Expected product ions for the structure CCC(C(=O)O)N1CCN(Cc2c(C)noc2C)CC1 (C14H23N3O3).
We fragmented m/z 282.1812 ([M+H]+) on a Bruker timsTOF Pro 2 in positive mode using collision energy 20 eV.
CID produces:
'282.181','37' [C14H24N3O3+]
'173.129','79' [C8H17N2O2+]
'171.113','17' [C8H15N2O2+]
'127.123','13' [C7H15N2+]
'110.060','100' [C6H8NO+]
'84.068','9' [C4H8N2+]
'68.050','9' [C4H6N+]
